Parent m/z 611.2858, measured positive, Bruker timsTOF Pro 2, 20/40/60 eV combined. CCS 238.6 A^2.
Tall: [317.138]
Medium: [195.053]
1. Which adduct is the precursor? [2M+Na]+
2. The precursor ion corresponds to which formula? C34H36N8NaO2+
3. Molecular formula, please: C17H18N4O
4. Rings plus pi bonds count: 11
5. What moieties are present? amide, benzene ring, pyridine, pyrazole
6. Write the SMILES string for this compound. Cc1c(C(C)NC(=O)c2ccc3ccccc3n2)cnn1C
